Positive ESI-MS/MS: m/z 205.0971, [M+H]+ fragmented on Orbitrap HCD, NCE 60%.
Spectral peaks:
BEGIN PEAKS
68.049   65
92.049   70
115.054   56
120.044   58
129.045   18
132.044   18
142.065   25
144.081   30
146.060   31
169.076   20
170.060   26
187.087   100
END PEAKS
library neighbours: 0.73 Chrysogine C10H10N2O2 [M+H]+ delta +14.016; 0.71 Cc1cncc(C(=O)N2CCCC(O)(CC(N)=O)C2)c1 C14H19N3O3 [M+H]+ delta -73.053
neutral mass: 204.0899
candidate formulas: C11H12N2O2 (-0.3 ppm), C6H13ClN6 (+3.9 ppm)
formula: C11H12N2O2
precursor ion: C11H13N2O2+
fragments: 187.087 C11H11N2O+, 170.060 C11H8NO+, 169.076 C11H9N2+, 142.065 C10H8N+, 129.045 C8H5N2+
class: Organoheterocyclic compounds > Diazanaphthalenes
smiles: OCCCc1nc(O)c2ccccc2n1
name: Pegamine
